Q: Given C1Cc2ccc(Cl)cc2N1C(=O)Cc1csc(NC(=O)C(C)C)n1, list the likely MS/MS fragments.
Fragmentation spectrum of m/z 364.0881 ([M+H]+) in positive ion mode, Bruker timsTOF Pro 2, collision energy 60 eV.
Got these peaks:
70.9952 38
86.0061 50 C3H4NS+
113.0171 999 C4H5N2S+
118.0652 22 C8H8N+
119.0734 121 C8H9N+
141.0121 82 C5H5N2OS+
152.0265 54 C8H7ClN+
154.0425 205 C8H9ClN+
162.0111 27 C9H5ClN+
180.0218 74 C9H7ClNO+
Ion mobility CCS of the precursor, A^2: 191.3
